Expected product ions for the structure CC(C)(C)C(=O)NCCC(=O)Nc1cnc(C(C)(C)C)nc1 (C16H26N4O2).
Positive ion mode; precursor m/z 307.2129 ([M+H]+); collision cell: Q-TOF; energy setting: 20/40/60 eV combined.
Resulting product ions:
114.092; 7
137.095; 9
152.119; 39
153.114; 8
156.103; 42
191.106; 12
206.130; 61
307.213; 100
CCS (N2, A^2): 183.8
